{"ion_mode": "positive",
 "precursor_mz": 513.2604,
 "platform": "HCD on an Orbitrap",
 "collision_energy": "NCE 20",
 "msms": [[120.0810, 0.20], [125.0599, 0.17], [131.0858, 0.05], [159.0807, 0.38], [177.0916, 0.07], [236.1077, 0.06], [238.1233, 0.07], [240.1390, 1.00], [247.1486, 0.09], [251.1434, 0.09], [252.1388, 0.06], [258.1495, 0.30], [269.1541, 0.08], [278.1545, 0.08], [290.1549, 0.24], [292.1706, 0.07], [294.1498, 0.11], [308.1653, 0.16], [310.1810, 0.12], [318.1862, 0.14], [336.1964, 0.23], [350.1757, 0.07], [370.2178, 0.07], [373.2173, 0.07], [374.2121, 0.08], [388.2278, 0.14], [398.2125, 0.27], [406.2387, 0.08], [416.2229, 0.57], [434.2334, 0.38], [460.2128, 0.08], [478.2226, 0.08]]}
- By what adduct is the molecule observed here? [M+NH4]+
- Formula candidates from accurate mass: C28H33NO7 (+1.8 ppm), C19H39ClFNO10 (+3.9 ppm), C21H35F6NO3S (+4.8 ppm); 105 CHNOPSFCl formulas within 5 ppm
- What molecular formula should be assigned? C28H33NO7
- Which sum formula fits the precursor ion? C28H37N2O7+
- What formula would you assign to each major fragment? 478.2226 C28H32NO6+, 460.2128 C28H30NO5+, 434.2334 C27H32NO4+, 416.2229 C27H30NO3+, 406.2387 C26H32NO3+, 350.1757 C22H24NO3+, 120.0810 C8H10N+
- Class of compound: Cytochalasans
- Structural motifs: lactam, ketone, alcohol, benzene ring, epoxide
- Canonical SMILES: CC1CC=CC2C3OC3(C)C(C)C3C(Cc4ccccc4)NC(=O)C23OC(=O)OC=CC(C)(O)C1=O
- In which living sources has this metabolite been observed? Mariannaea elegans, Aspergillus flavipes and 4 more
